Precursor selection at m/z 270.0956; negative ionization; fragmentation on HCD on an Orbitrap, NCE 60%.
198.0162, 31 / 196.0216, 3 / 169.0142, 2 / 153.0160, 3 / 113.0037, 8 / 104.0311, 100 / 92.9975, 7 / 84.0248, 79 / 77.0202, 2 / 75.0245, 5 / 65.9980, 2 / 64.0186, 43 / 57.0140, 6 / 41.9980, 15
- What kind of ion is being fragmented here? [M-H]-
- Which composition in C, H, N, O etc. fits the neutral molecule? C10H16F3NO4
- Assign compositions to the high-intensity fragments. 104.0311 C4H4F2N-; 57.0140 C3H2F-; 41.9980 CNO-
- Functional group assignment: carboxylic acid, carbamate, trifluoromethyl
- Can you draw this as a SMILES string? O(C(=O)NC(CCC(F)(F)F)C(=O)O)C(C)(C)C
